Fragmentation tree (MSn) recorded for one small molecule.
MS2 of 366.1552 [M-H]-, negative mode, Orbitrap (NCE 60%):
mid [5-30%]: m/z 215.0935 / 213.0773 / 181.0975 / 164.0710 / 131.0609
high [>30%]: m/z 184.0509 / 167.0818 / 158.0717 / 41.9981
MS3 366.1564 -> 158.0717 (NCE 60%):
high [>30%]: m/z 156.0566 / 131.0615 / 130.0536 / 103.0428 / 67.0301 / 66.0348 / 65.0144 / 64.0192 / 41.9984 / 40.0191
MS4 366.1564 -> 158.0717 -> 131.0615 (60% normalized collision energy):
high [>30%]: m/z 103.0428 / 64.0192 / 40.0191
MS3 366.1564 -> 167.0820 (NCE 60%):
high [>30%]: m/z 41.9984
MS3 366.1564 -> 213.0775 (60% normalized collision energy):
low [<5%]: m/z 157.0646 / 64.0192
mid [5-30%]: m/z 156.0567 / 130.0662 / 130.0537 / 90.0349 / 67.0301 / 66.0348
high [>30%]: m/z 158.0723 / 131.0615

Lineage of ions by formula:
C19H20N5O3- -(C10H12N2O3)-> C9H8N3- -(CHN)-> C8H7N2-
C19H20N5O3- -(C11H9N3O)-> C8H11N2O2-
C19H20N5O3- -(C8H11NO2)-> C11H9N4O-
Which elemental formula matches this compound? C19H21N5O3
Structure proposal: O=C(CN1C(=O)NC2(CCCCC2)C1=O)Nc1cccc(-c2cn[nH]c2)c1
